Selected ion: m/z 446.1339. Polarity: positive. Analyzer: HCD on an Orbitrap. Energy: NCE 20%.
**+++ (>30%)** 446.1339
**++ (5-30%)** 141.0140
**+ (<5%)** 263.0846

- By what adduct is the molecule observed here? [M+H]+
- Candidate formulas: C15H25ClFN3O9 (+0.6 ppm), C22H21F2N3O3S (-1.2 ppm), C13H28F4N3O3PS2 (+4.6 ppm); 125 CHNOPSFCl formulas within 5 ppm
- What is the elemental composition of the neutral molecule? C22H21F2N3O3S
- Main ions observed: 263.0846 C13H15N2O2S+
- Structure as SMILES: CC1=C(c2ccccc2)S(=O)(=O)N=C1N1CCCN(C(=O)c2cc(F)cc(F)c2)CC1
- Record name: (3,5-DIFLUOROPHENYL)[4-(4-METHYL-1,1-DIOXIDO-5-PHENYL-3-ISOTHIAZOLYL)-1,4-DIAZEPAN-1-YL]METHANONE
